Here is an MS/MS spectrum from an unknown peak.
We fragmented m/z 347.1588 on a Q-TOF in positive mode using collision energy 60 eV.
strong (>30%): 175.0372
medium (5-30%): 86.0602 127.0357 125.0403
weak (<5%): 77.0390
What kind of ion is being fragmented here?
[M+H]+
Provide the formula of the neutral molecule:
C16H21F3N2O3
Tentative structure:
CC(C)Oc1ccc(CNC(=O)C2COCCN2)c(C(F)(F)F)c1
